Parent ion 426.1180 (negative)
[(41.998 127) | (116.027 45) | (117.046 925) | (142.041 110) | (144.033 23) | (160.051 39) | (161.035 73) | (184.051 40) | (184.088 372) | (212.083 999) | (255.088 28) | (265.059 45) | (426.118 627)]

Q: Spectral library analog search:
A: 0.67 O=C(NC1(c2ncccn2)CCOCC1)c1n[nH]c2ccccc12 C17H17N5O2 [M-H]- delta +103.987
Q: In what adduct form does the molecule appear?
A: [M-H]-
Q: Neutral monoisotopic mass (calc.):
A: 427.1256
Q: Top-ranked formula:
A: C21H16F3N5O2
Q: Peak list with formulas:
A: 212.083 C12H10N3O-; 184.088 C11H10N3-; 142.041 C8H4N3-; 117.046 C7H5N2-; 41.998 CNO-
Q: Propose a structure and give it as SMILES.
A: O=C(c1n[nH]c2ccccc12)N1CCCC1c1nc(-c2cccc(C(F)(F)F)c2)no1
Q: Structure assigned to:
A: 3-(2-{3-[3-(TRIFLUOROMETHYL)PHENYL]-1,2,4-OXADIAZOL-5-YL}PYRROLIDINE-1-CARBONYL)-1H-INDAZOLE
Q: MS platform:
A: Orbitrap ID-X
Q: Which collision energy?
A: NCE 20/30/60 merged
